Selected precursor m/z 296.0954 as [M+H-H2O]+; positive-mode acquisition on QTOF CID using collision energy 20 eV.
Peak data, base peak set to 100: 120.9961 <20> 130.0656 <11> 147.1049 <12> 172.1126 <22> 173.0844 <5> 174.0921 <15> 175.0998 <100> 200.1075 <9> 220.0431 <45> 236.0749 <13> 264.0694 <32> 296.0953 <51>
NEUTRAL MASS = 313.0984
PRECURSOR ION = C14H18NO4S+
FORMULA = C14H19NO5S
RDBE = 6
SMILES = COCCS(=O)(=O)Nc1cc2c(cc1C(=O)O)CCCC2
